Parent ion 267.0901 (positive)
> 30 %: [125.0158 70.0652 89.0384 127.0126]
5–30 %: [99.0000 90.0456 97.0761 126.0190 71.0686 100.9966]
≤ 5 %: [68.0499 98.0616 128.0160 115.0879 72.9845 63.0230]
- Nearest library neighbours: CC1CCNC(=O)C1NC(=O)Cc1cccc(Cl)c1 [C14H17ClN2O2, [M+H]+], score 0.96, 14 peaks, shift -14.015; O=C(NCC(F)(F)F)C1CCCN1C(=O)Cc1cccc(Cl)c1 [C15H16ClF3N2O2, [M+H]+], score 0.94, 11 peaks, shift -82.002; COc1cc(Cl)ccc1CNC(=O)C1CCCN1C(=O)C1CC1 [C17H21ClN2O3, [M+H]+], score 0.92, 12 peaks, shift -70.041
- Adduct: [M+H]+
- What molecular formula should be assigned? C13H15ClN2O2
- Substructure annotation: amide, lactam, benzene ring, aryl chloride
- Report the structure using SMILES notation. C(C(=O)NC1CCCNC1=O)c1cccc(Cl)c1
- Instrument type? Bruker timsTOF Pro 2
- Energy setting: 60 eV
- Collision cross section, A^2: 159.4
